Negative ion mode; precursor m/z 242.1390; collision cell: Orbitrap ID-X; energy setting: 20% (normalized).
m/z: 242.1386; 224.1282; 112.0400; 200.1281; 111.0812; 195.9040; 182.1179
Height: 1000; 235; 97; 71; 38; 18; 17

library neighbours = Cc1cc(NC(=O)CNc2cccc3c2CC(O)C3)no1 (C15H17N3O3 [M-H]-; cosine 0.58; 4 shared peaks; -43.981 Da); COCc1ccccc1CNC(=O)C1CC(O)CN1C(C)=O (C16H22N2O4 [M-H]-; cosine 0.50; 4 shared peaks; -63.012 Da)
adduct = [M-H]-
formula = C12H21NO4
fragments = 224.1282 C12H18NO3-, 200.1281 C10H18NO3-, 112.0400 C5H6NO2-, 111.0812 C7H11O-
neutral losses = H2O (water) to 224.1282; C2H2O (ketene) to 200.1281
class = Lipids and lipid-like molecules > Fatty Acyls > Fatty acids and conjugates
smiles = CC(=O)NC(C)C(=O)CCCCC(C)C(=O)O
